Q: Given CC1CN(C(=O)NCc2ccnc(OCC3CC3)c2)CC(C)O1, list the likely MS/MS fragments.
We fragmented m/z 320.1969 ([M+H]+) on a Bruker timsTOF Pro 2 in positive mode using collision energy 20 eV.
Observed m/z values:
ms2 = [(266.151, 999), (320.197, 217), (116.108, 106), (151.051, 51), (205.098, 44), (142.087, 20)]
CCS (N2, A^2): 184.8
